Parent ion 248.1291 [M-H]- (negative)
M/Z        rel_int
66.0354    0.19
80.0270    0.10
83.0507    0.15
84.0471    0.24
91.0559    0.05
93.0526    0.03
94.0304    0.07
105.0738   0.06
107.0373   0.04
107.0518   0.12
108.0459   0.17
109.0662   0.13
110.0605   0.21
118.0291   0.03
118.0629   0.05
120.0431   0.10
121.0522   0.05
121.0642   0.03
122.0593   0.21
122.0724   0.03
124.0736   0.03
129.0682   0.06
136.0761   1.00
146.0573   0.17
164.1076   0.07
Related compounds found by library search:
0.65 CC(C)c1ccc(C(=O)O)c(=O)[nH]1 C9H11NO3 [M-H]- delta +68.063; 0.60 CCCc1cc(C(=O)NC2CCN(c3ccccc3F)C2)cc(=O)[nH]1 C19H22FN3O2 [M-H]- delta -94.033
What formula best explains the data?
C14H19NO3
Product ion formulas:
136.0761 C8H10NO-, 122.0593 C7H8NO-, 110.0605 C6H8NO-
Which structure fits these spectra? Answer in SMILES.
C=C1CC(C)(C(=O)NC2CC2C2CC2C(=O)O)C1
MS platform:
Bruker timsTOF Pro 2
Which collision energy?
60 eV
Collision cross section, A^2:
160.4
